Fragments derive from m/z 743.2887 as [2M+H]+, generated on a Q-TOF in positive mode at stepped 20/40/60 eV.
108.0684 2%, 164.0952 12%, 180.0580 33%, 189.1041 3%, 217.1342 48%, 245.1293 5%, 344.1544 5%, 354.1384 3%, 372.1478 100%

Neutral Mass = 371.1401
Formula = C20H22ClN3O2
Fragments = 372.1478 C20H23ClN3O2+; 217.1342 C13H17N2O+; 180.0580 C10H11ClN+
Name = N-(4-{[1-(2-chlorophenyl)-2-oxopiperidin-3-yl]amino}phenyl)propanamide
Smiles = CCC(=O)Nc1ccc(NC2CCCN(c3ccccc3Cl)C2=O)cc1
